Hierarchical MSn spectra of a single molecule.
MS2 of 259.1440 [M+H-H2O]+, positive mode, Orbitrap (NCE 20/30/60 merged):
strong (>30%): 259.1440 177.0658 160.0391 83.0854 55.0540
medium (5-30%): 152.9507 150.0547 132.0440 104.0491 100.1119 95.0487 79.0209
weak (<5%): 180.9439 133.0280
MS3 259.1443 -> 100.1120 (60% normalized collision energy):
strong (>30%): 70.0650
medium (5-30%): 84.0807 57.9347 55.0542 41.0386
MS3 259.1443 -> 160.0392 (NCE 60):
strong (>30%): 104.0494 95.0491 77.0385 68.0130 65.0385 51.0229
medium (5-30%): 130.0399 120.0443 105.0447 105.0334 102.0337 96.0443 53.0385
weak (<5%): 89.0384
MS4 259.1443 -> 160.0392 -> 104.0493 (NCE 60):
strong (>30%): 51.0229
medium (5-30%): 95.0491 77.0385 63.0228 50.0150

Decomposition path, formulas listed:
C15H19N2O2+ -(C9H5NO2)-> C6H14N+
C15H19N2O2+ -(C6H13N)-> C9H6NO2+ -(C2O2)-> C7H6N+
formula: C15H20N2O3
smiles: CC(C)(O)C(C)(C)NC(=O)Cc1noc2ccccc12
